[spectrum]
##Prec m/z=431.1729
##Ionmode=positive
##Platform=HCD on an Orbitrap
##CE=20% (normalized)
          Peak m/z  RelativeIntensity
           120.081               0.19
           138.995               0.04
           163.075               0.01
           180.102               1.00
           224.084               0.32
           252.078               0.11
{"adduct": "[M+H]+", "neutral_mass": "430.1659", "candidate_formulas": "C23H27ClN2O4 (-0.7 ppm), C14H28F6N4S2 (-0.8 ppm), C18H28Cl2N6O2 (+1.3 ppm), C18H24F2N4O6 (-1.8 ppm), C21H26ClF3N2O2 (+5.0 ppm); 93 CHNOPSFCl formulas within 5 ppm", "formula": "C23H27ClN2O4", "precursor_ion": "C23H28ClN2O4+", "smiles": "COC(=O)C(Cc1ccccc1)NC(=O)C(CC(C)C)NC(=O)c1ccc(Cl)cc1"}
